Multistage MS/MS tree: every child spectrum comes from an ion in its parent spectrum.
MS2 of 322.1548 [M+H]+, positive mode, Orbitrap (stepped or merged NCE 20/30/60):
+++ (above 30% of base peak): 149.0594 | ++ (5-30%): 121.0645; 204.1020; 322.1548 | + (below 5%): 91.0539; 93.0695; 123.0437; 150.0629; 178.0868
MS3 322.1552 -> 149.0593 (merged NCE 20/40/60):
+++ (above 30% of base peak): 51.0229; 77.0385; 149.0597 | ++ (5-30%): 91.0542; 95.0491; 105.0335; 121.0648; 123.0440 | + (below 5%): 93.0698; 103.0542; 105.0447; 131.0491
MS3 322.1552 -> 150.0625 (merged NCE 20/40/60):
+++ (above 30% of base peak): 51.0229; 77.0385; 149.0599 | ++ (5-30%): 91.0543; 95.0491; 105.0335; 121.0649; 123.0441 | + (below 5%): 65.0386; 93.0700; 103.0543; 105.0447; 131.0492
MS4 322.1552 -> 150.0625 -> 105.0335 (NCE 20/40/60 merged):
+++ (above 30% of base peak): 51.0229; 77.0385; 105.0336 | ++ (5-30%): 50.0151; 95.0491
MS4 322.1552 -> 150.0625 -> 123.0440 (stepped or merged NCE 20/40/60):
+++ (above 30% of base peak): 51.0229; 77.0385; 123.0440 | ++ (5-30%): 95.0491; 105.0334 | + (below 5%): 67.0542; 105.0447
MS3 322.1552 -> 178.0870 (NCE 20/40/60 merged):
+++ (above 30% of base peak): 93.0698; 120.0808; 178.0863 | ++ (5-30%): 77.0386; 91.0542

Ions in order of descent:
C19H20N3O2+ -(C10H11N3)-> C9H9O2+
C19H20N3O2+ -(C9H8N2)-> C10H12NO2+
formula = C19H19N3O2
smiles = c1ccc2c(c1)ncn2C1CN(Cc2ccc3c(c2)OCCO3)C1
